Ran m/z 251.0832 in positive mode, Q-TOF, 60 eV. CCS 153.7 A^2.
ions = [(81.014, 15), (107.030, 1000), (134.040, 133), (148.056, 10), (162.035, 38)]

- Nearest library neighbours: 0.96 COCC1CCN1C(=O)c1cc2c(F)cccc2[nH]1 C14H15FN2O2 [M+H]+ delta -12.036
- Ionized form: [M+H]+
- Formulas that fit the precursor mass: C12H11FN2O3 (+2.2 ppm), C9H15ClF4O (+4.7 ppm), C12H14ClF3 (+9.2 ppm); 24 CHNOPSFCl formulas within 10 ppm
- Molecular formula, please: C12H11FN2O3
- For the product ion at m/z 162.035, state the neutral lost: C3H7NO2
- Predicted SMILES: O=C(O)CCNC(=O)c1cc2c(F)cccc2[nH]1
